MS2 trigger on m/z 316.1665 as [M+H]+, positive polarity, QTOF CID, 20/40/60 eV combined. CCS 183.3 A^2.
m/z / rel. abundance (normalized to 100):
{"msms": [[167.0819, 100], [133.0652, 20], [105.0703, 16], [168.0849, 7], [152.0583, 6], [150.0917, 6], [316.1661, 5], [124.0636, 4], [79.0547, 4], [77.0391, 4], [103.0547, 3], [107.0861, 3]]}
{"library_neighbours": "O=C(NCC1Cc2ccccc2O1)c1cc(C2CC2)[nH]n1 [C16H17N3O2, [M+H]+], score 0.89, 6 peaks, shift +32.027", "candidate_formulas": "C12H24F3N3OS (0.0 ppm), C11H27Cl2N5O (-0.1 ppm), C17H21N3O3 (+3.0 ppm), C12H22ClN7O (+5.7 ppm), C12H27FNO5P (-5.9 ppm); 34 CHNOPSFCl formulas within 10 ppm", "formula": "C17H21N3O3", "fragments": "167.0819 C8H11N2O2+; 133.0652 C9H9O+; 105.0703 C8H9+", "diagnostic_ions": "77.0391 = phenyl", "groups": "amide; methoxy; benzene ring; pyrimidine", "smiles": "C(=O)(NC(C)(C)c1ncc(OC)c(=O)[nH]1)c1cc(C)cc(C)c1", "name": "N-[2-(5-methoxy-6-oxo-1,6-dihydropyrimidin-2-yl)propan-2-yl]-3,5-dimethylbenzamide"}
